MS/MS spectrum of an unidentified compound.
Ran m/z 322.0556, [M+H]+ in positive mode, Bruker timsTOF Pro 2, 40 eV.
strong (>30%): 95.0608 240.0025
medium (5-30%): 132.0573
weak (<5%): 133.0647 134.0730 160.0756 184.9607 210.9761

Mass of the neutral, [M+H]+ basis: 322.0556 - 1.0073 = 321.0483 Da
The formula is C14H16BrN3O (+2.0 ppm, RDBE 8).
Can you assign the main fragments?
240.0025 C10H11BrNO+, loss of C4H6N2
184.9607 C7H6BrO+, loss of C7H11N3
134.0730 C7H8N3+, loss of C7H9BrO
132.0573 C7H6N3+, loss of C7H11BrO
95.0608 C5H7N2+, loss of C9H10BrNO
Substructure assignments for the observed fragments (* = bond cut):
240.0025 *CN1CCOc2ccc(Br)cc2C1
95.0608 *Cc1nccn1C
The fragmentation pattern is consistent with Cn1ccnc1CN1CCOc2ccc(Br)cc2C1, formula C14H16BrN3O.
